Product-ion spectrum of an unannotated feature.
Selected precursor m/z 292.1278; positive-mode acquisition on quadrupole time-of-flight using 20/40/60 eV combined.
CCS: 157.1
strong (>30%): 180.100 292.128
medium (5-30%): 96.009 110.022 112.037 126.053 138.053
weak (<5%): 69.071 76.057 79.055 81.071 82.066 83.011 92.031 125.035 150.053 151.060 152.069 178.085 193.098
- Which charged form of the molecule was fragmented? [M+H]+
- Provide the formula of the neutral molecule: C12H16F3N3O2
- Which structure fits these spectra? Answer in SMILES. O=C(NCC1CCN(CC(F)(F)F)CC1)c1ccon1
